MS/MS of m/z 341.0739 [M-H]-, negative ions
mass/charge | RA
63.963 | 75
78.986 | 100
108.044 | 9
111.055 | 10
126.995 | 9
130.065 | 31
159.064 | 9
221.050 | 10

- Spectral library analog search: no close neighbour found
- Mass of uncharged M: 342.0805
- From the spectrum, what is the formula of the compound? C15H19ClN2O3S
- Report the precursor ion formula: C15H18ClN2O3S-
- Structural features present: amide, sulfone, tertiary amine, benzene ring, aryl chloride
- Translate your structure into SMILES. O=C(CN1CCS(=O)(=O)CC1)NC1(c2cccc(Cl)c2)CC1
- Instrument: Bruker timsTOF Pro 2
- Energy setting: 60 eV
- CCS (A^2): 177.7
